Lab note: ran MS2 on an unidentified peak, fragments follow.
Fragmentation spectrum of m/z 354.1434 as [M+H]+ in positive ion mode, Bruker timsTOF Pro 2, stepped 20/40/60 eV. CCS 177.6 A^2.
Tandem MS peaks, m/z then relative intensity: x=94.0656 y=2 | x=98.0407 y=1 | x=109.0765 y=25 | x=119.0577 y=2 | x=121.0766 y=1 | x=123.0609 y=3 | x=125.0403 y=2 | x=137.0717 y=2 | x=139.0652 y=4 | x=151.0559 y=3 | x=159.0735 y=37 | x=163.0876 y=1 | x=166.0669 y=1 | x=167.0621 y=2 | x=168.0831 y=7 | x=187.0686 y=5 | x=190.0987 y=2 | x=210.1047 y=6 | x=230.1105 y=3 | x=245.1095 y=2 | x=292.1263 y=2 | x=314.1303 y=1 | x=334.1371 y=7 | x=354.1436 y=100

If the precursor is [M+H]+, then M = 354.1434 - 1.0073 = 353.1361 Da.
Taking C17H18F3N3O2 from the 68 candidates at 10 ppm (+2.9 ppm error, RDBE 9).
What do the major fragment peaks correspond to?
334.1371 C17H18F2N3O2+, loss of hydrogen fluoride (FH)
230.1105 C10H14F2N3O+, loss of C7H5FO
139.0652 C7H8FN2+, loss of C10H11F2NO2
109.0765 C6H9N2+, loss of C11H10F3NO2
Substructures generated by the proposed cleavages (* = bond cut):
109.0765 *Cc1c(C)nn(*)c1C
Assigned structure Cc1nn(C(F)F)c(C)c1CC(=O)N1CCOc2cccc(F)c2C1; molecular formula C17H18F3N3O2.
